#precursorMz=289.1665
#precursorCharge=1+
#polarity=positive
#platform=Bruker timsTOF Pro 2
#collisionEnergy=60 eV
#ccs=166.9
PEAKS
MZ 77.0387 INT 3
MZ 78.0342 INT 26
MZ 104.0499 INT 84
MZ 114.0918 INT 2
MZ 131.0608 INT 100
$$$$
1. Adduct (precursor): [M+H]+
2. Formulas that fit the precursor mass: C8H20N10S (-0.3 ppm), C10H23F3N4S (-1.1 ppm), C15H20N4O2 (+2.1 ppm), C15H28OS2 (+3.7 ppm), C8H17FN10O (+7.4 ppm); 15 CHNOPSFCl formulas within 10 ppm
3. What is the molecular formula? C15H20N4O2
4. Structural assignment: CN1CCOC(CNC(=O)Cc2cnn3ccccc23)C1
